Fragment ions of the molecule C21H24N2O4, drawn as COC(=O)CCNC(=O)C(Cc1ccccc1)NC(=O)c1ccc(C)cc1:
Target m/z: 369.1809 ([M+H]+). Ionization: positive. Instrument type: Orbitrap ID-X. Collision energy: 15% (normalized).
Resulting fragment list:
tall (>30%):
104.071 238.123 266.118
medium (5-30%):
119.050
